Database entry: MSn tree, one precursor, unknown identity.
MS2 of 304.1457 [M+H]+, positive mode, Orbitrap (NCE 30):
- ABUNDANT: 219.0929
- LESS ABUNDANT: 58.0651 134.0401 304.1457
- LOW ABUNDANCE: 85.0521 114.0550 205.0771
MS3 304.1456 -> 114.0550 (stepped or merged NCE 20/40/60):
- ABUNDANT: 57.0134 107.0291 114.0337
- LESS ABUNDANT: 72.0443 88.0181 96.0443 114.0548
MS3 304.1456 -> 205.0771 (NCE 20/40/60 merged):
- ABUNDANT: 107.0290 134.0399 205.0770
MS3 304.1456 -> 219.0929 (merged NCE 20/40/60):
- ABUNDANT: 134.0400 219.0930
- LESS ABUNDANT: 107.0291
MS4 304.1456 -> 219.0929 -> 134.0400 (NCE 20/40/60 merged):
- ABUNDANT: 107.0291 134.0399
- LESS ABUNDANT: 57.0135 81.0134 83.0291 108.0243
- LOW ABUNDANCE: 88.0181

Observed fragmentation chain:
C16H19FN3O2+ -(C11H11FN2)-> C5H8NO2+
C16H19FN3O2+ -(C5H9NO)-> C11H10FN2O+
C16H19FN3O2+ -(C4H7NO)-> C12H12FN2O+ -(C4H7NO)-> C8H5FN+
Formula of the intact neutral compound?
C16H18FN3O2
Name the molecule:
4-[(4-cyano-2-fluorophenyl)methyl]-N-cyclopropylmorpholine-2-carboxamide
In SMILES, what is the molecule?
C1CN(Cc2ccc(C#N)cc2F)CC(C(=O)NC2CC2)O1
